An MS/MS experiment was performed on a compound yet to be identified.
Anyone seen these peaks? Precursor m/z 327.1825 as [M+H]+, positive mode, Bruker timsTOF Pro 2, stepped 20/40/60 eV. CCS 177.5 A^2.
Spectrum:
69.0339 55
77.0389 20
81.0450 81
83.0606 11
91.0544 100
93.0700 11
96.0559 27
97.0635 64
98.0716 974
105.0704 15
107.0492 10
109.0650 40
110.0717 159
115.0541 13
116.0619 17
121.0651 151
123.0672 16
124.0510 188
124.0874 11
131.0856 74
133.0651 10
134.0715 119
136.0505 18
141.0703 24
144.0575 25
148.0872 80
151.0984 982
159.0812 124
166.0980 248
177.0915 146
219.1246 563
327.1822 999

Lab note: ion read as [M+H]+, so M = 327.1825 - 1.0073 = 326.1752 Da.
Formula: C18H22N4O2, +2.9 ppm, RDBE 10 (one of 32 candidates at 10 ppm).
Explaining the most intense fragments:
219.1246 C11H15N4O+, loss of C7H8O
166.0980 C8H12N3O+, loss of C10H11NO
151.0984 C7H11N4+, loss of C11H12O2
124.0510 C5H6N3O+, loss of C13H17NO
98.0716 C4H8N3+, loss of C14H15NO2
Observed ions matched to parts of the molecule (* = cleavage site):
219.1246 *CCCC(=O)Nc1cc(C)nn1CCC#N
151.0984 *Nc1cc(C)nn1CCC#N
124.0510 *C(=O)Nc1cc(C)nn1*
98.0716 *Nc1cc(C)nn1*
It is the C18H22N4O2 compound drawn as n1(CCC#N)nc(C)cc1NC(=O)CCCOc1ccccc1C.
